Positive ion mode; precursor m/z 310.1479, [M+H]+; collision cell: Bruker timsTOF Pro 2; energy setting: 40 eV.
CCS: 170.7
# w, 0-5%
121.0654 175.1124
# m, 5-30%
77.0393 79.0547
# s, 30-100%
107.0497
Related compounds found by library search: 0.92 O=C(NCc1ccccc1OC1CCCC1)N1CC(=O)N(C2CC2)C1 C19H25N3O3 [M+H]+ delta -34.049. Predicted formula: C16H23NO3S. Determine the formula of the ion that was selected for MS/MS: C16H24NO3S+. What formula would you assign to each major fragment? 107.0497 C7H7O+, 79.0547 C6H7+, 77.0393 C6H5+. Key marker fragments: 77.0393 = phenyl. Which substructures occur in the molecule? sulfone, tertiary amine, benzene ring. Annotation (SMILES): N1(Cc2ccccc2OC2CCCC2)CCS(=O)(=O)CC1. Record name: 4-{[2-(cyclopentyloxy)phenyl]methyl}-1lambda6-thiomorpholine-1,1-dione.
